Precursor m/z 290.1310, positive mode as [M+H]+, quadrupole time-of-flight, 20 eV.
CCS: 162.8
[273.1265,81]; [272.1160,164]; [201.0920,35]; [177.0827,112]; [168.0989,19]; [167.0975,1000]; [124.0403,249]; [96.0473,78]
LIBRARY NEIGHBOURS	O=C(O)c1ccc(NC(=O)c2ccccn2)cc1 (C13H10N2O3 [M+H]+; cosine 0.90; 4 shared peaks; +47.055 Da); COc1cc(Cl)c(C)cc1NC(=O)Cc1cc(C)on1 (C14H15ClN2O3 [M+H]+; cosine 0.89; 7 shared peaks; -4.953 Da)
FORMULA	C15H16FN3O2
FRAGMENTS	272.1160 C15H15FN3O+; 177.0827 C10H10FN2+; 167.0975 C9H12FN2+; 124.0403 C6H6NO2+
SMILES	Cc1cc(CC(=O)Nc2c(F)cccc2NC2CC2)no1
